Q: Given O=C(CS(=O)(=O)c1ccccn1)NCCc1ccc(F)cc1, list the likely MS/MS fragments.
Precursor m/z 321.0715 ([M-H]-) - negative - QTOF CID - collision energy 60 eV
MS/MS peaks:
92.0517 = 1.000
93.0459 = 0.555
94.0299 = 0.350
94.0328 = 0.108
110.0509 = 0.085
109.0459 = 0.069
63.9636 = 0.058
118.0297 = 0.030
CCS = 173.6
